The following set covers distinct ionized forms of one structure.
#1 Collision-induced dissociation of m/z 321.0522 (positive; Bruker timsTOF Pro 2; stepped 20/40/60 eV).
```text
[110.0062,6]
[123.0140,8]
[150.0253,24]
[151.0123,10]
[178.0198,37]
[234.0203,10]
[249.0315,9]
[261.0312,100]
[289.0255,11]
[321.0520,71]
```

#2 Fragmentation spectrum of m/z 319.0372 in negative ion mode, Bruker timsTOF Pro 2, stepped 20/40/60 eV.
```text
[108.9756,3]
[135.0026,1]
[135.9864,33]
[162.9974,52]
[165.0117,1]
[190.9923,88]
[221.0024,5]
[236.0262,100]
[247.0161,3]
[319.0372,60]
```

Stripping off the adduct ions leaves 320.0449 from 321.0522 as [M+H]+, 320.0445 from 319.0372 as [M-H]-.
formula: C12H11F3N2O3S
fragments: from the [M-H]- precursor, 247.0161 C9H6F3N2OS-; 236.0262 C10H8N2O3S-; 221.0024 C9H5N2O3S-; 190.9923 C8H3N2O2S-; 162.9974 C7H3N2OS-
smiles: COCC(=O)Nc1nc2ccc(OCC(F)(F)F)cc2s1
